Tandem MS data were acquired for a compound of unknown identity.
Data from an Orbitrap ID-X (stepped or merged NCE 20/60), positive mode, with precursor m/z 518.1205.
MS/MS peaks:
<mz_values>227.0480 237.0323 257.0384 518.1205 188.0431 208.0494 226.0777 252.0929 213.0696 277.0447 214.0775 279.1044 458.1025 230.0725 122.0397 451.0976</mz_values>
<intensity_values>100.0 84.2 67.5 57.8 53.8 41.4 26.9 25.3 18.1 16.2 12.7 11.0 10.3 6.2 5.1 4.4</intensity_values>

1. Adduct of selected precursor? [M+H]+
2. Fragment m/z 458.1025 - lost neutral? F3H3
3. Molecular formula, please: C25H14F7N5
4. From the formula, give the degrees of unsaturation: 18
5. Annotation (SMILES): Fc1ccccc1-c1nc2ccn(Cc3ccc(-c4ccc(C(F)(F)F)cc4C(F)(F)F)nn3)cc-2n1
6. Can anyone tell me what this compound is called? Tegobuvir
